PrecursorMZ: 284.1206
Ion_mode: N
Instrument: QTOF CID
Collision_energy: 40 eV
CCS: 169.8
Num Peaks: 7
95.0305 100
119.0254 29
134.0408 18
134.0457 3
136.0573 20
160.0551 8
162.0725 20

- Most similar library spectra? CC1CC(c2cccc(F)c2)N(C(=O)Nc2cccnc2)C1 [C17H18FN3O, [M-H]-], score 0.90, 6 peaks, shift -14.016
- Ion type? [M-H]-
- Neutral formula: C16H16FN3O
- The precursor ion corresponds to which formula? C16H15FN3O-
- SMILES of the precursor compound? O=C(Nc1cccnc1)N1CCCC1c1ccc(F)cc1
- What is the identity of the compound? 2-(4-fluorophenyl)-N-(pyridin-3-yl)pyrrolidine-1-carboxamide
